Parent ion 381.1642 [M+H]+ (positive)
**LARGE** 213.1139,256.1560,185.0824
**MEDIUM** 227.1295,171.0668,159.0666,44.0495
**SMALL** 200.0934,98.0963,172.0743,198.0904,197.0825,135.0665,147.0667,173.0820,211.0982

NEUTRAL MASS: 380.1572
CANDIDATE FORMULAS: C17H19F3N6O (-0.8 ppm), C9H23F3N8O3S (+0.9 ppm), C19H22F6O (-1.5 ppm), C27H21FO (-1.9 ppm), C19H23ClF2N4 (-2.6 ppm); 54 CHNOPSFCl formulas within 5 ppm
FORMULA: C17H19F3N6O
FRAGMENTS: 256.1560 C14H18N5+, 213.1139 C12H13N4+, 185.0824 C10H9N4+
RDBE: 10
SMILES: CCC1CN(C(=O)NCC(F)(F)F)CC1c1cnc2cnc3[nH]ccc3n12
NAME: Upadacitinib
INSTRUMENT: Orbitrap ID-X
COLLISION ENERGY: 60% (normalized)
